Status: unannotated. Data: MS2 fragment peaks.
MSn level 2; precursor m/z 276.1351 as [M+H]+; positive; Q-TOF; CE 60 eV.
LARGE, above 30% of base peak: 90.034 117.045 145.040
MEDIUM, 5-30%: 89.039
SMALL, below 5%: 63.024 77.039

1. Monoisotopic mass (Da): 275.1270
2. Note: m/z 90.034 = C6H4N+
3. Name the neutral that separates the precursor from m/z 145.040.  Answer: C6H13NO2
4. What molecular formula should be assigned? C14H17N3O3
5. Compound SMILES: O=C(NC1(CO)CCOCC1)c1n[nH]c2ccccc12
